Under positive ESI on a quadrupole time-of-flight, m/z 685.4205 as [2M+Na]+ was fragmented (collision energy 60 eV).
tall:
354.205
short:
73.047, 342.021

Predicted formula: C20H29NO3. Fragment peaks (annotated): 354.205 C20H29NNaO3+.
